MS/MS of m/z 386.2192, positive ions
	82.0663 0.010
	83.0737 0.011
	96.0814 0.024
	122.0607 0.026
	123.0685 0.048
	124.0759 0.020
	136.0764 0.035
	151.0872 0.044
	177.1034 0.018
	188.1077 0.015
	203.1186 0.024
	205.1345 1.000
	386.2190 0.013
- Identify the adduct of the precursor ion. [M+H]+
- Molecular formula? C20H27N5O3
- Label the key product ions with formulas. 205.1345 C12H17N2O+; 151.0872 C8H11N2O+; 136.0764 C8H10NO+
- Structure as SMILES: n1(C2CCCN(Cc3cc(OC)ccn3)C2)ncc(N2CCC(O)C2)cc1=O
- Which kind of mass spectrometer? Bruker timsTOF Pro 2
- Collision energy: 40 eV
- CCS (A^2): 198.3
